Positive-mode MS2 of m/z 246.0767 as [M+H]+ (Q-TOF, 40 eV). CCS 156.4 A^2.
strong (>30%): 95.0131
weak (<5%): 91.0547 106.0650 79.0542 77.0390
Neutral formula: C13H11NO4
What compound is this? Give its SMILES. Cc1cc(NC(=O)c2ccoc2)ccc1C(=O)O
Name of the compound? 4-(furan-3-amido)-2-methylbenzoic acid
